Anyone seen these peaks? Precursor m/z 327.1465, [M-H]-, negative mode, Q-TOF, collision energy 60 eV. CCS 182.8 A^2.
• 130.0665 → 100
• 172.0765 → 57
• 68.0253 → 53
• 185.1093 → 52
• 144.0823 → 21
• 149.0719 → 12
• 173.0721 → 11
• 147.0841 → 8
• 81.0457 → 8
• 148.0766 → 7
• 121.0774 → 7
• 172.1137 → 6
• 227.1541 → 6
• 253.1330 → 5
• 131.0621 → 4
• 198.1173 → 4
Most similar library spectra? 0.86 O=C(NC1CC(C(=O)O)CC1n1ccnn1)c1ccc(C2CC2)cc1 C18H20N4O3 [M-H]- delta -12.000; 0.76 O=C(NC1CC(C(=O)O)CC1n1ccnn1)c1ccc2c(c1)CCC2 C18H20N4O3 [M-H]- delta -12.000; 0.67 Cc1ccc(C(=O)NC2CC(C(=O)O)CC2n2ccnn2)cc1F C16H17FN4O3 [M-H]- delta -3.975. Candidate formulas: C17H20N4O3 (+0.7 ppm), C12H23F3N4OS (-2.1 ppm), C12H20F4N4O2 (+4.7 ppm), C10H25FN6OS2 (+6.8 ppm); 45 CHNOPSFCl formulas within 10 ppm. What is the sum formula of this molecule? C17H20N4O3. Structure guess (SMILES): Cc1cc(C)cc(C(=O)NC2CC(C(=O)O)CC2n2ccnn2)c1. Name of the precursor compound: (3R,4S)-3-(3,5-dimethylbenzamido)-4-(1H-1,2,3-triazol-1-yl)cyclopentane-1-carboxylic acid.
